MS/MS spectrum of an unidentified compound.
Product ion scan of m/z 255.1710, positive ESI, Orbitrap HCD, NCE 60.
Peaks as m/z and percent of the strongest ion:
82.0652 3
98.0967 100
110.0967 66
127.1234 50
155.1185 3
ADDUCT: [M+H]+
NEUTRAL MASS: 254.1630
PRECURSOR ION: C13H23N2O3+
FRAGMENTS: 127.1234 C7H15N2+, 110.0967 C7H12N+, 98.0967 C6H12N+
FORMULA: C13H22N2O3
RDBE: 4
GROUPS: lactam, carbamate, piperidine
SMILES: CC(C)(C)OC(=O)N1CCCCC12CCNC2=O
